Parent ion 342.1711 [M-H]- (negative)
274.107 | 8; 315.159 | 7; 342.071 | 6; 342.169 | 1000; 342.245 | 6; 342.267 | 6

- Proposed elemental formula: C20H25NO4
- Instrument: Orbitrap ID-X
- CE: NCE 20%
